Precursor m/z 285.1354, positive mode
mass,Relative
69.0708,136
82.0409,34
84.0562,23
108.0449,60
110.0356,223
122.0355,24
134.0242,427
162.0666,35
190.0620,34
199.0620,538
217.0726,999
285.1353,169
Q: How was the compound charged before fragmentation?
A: [M+H]+
Q: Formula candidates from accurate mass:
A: C10H19F3N4S (-0.5 ppm), C7H18ClFN8O (+1.8 ppm), C15H16N4O2 (+2.8 ppm); 26 CHNOPSFCl formulas within 10 ppm
Q: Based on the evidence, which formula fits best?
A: C15H16N4O2
Q: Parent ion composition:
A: C15H17N4O2+
Q: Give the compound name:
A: 5-cyano-N-[1-(1-cyclopropylethyl)-1H-pyrazol-5-yl]-2-methylfuran-3-carboxamide
Q: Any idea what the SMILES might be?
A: Cc1oc(C#N)cc1C(=O)Nc1ccnn1C(C)C1CC1
Q: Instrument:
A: Bruker timsTOF Pro 2
Q: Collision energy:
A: 20/40/60 eV combined
Q: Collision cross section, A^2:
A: 174.2
